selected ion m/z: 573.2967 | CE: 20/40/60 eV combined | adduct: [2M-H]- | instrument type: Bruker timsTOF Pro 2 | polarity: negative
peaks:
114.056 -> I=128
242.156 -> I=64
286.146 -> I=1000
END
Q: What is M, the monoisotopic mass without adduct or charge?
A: 287.1521
Q: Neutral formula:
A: C17H21NO3
Q: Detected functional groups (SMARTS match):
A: carboxylic acid, amide, benzene ring, pyrrolidine
Q: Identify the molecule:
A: 1-[2-(1,2,3,4-tetrahydronaphthalen-2-yl)acetyl]pyrrolidine-3-carboxylic acid
Q: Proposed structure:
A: O=C(O)C1CCN(C(=O)CC2CCc3ccccc3C2)C1
